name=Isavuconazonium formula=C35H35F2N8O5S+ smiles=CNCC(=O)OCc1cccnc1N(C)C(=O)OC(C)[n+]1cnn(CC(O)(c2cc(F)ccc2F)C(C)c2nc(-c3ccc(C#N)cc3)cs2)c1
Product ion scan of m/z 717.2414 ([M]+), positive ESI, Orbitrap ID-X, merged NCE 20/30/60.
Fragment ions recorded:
m/z=110.060; rel_int=20; id=C6H8NO+
m/z=121.076; rel_int=100; id=C7H9N2+
m/z=165.066; rel_int=51; id=C8H9N2O2+
m/z=236.103; rel_int=26; id=C11H14N3O3+
